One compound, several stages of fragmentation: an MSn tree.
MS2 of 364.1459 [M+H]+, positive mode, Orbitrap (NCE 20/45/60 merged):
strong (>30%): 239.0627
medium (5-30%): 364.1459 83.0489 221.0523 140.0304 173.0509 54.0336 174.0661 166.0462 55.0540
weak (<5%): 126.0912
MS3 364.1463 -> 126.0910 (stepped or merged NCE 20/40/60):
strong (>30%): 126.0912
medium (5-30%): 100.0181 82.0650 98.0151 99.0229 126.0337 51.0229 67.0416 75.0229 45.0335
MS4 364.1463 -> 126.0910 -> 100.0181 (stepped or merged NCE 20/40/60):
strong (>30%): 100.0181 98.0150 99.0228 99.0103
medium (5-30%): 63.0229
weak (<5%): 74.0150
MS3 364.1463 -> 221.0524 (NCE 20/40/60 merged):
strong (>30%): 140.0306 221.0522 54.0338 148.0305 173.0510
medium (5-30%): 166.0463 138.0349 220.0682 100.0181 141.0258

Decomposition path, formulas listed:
C18H20F2N3O3+ -(C11H8F2N2O2)-> C7H12NO+ -(H10O)-> C7H2N+
C18H20F2N3O3+ -(C7H13NO2)-> C11H7F2N2O+
Neutral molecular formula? C18H19F2N3O3
Putative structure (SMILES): Cc1cn(-c2c(F)cccc2F)nc1C(=O)N1CCOCC12CCOC2
